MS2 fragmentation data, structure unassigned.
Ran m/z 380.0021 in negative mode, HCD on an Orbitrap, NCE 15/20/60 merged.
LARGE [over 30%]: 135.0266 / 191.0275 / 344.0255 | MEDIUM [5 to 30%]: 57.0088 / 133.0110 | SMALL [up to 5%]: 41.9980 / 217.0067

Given [M+Cl]-, one obtains M = 380.0021 - 34.9694 = 345.0327 Da.
Formula: C16H12ClN3O2S, -3.4 ppm, RDBE 12 (one of 52 candidates at 5 ppm).
With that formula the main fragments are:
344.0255 C16H11ClN3O2S-, loss of hydrogen chloride (ClH)
135.0266 C8H7S-, loss of C8H5Cl2N3O2
133.0110 C8H5S-, loss of C8H7Cl2N3O2
57.0088 CHN2O-, loss of C15H11Cl2NOS
41.9980 CNO-, loss of C15H12Cl2N2OS; cyanate
Cleaved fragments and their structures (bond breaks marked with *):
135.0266 *c1csc2ccccc12
133.0110 *c1csc2ccccc12
Final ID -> O=C(NNC(=O)c1csc2ccccc12)Nc1cccc(Cl)c1 | C16H12ClN3O2S
